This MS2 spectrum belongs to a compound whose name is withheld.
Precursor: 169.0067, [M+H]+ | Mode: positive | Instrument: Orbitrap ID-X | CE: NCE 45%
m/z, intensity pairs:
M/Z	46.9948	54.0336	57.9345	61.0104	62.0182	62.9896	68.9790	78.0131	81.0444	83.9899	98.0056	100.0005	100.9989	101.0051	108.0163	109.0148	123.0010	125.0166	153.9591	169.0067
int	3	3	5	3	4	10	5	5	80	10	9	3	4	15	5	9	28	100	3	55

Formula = C6H4N2O2S
Smiles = O=C(O)c1csc2nccn12
